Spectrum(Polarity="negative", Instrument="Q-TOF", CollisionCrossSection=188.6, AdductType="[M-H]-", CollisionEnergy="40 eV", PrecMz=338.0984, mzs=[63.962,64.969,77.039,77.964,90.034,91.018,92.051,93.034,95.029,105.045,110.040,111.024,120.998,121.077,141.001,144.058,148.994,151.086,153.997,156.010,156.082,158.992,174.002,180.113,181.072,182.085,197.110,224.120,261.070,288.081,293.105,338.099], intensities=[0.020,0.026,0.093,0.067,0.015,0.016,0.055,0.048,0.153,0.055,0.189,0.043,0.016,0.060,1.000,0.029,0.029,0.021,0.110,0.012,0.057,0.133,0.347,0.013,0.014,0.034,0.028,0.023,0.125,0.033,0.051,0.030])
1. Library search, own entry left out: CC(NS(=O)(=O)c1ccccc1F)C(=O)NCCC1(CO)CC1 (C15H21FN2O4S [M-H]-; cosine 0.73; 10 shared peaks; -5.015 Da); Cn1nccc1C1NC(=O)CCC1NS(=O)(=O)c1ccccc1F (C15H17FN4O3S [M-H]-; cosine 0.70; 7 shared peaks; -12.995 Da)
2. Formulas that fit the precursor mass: C15H18FN3O3S (+1.1 ppm), C11H17N9S2 (+2.5 ppm), C15H21N3O2S2 (-5.4 ppm), C7H14F5N7O3 (-6.3 ppm), C23H17NS (-7.4 ppm); 72 CHNOPSFCl formulas within 10 ppm
3. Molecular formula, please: C15H18FN3O3S
4. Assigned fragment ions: 158.992 C6H4FO2S-, 141.001 C6H5O2S-, 95.029 C6H4F-
5. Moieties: sulfonamide, benzene ring, pyrazole, aryl fluoride
6. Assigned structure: Cn1cc(C2OCCC2CNS(=O)(=O)c2ccccc2F)cn1
7. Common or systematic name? rac-2-fluoro-N-{[(2R,3S)-2-(1-methyl-1H-pyrazol-4-yl)oxolan-3-yl]methyl}benzene-1-sulfonamide
